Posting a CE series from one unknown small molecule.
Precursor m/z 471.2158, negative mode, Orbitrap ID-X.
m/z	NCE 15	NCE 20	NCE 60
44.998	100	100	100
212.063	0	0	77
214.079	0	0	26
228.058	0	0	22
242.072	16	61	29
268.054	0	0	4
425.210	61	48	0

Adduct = [M+HCOO]-
Fragments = 425.210 C22H26FN6O2-, 228.058 C12H7FN3O-, 214.079 C12H9FN3-, 212.063 C12H7FN3-
Formula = C22H27FN6O2
Smiles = CCN1CCN(CCNC(=O)Cn2c(=O)n(-c3ccc(F)cc3)c3ncccc32)CC1
Name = N-[2-(4-ETHYLPIPERAZIN-1-YL)ETHYL]-2-[3-(4-FLUOROPHENYL)-2-OXO-1H,2H,3H-IMIDAZO[4,5-B]PYRIDIN-1-YL]ACETAMIDE
